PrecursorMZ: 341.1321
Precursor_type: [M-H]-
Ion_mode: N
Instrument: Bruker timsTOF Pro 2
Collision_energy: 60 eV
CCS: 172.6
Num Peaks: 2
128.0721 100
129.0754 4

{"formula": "C16H20F2N2O4", "smiles": "CC(NC(=O)N1CCC(C(=O)O)CC1)c1cccc(OC(F)F)c1", "name": "1-({1-[3-(difluoromethoxy)phenyl]ethyl}carbamoyl)piperidine-4-carboxylic acid"}
